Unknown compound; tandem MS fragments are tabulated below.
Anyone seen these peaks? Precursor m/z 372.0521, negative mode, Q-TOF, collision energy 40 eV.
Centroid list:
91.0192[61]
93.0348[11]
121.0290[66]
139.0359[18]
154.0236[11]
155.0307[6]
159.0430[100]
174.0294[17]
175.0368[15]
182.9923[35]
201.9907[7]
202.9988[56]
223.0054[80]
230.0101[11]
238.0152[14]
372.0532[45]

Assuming [M-H]-, subtracting the adduct gives 372.0521 + 1.0073 = 373.0594 Da for the neutral.
Accurate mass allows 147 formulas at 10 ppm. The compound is C16H14F3NO4S (-0.5 ppm, 9 rings plus double bonds).
Which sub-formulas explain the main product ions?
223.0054 C8H6F3O2S-, loss of C8H7NO2
202.9988 C8H5F2O2S-, loss of C8H8FNO2
159.0430 C8H6F3-, loss of C8H7NO4S
121.0290 C7H5O2-, loss of C9H8F3NO2S
91.0192 C6H3O-, loss of C10H10F3NO3S
Pieces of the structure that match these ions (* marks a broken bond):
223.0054 *S(=O)(=O)c1ccc(CC(F)(F)F)cc1
159.0430 *c1ccc(CC(F)(F)F)cc1
121.0290 *c1cccc2c1OCO2
The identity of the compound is N(Cc1cccc2c1OCO2)S(=O)(=O)c1ccc(CC(F)(F)F)cc1, formula C16H14F3NO4S.
